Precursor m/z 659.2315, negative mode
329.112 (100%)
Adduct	[2M-H]-
Formula	C15H17F3N2O3
Fragments	329.112 C15H16F3N2O3-
Instrument	Bruker timsTOF Pro 2
Collision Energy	20 eV
Ccs	241.9
